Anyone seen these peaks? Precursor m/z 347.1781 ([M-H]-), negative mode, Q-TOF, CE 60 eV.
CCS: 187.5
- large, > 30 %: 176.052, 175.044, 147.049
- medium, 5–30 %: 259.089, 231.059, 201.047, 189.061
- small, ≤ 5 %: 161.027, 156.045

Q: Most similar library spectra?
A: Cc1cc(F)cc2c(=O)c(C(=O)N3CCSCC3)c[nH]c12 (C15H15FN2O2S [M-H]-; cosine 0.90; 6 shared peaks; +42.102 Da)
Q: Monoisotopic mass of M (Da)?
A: 348.1849
Q: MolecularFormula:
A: C19H25FN2O3
Q: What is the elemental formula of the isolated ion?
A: C19H24FN2O3-
Q: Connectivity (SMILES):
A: Cc1cc(F)cc2c(=O)c(C(=O)NCC(CCO)CC(C)C)c[nH]c12
Q: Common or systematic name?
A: 6-fluoro-N-[4-hydroxy-2-(2-methylpropyl)butyl]-8-methyl-4-oxo-1,4-dihydroquinoline-3-carboxamide
